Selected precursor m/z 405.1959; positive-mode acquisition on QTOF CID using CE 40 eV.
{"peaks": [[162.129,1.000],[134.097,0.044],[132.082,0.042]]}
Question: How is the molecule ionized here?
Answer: [M+H]+
Question: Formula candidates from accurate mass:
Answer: C15H31F2N2O6P (-0.4 ppm), C20H28N4O3S (+1.0 ppm), C16H32F3N2O2PS (+3.0 ppm), C13H22F6N8 (+3.6 ppm); 113 CHNOPSFCl formulas within 10 ppm
Question: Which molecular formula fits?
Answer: C20H28N4O3S
Question: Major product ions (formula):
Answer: 162.129 C11H16N+; 134.097 C9H12N+; 132.082 C9H10N+
Question: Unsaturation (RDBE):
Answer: 9
Question: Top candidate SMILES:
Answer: n1c(C)cc(NC(=O)CN(CC)c2ccc(C)cc2C)n1C1CCS(=O)(=O)C1
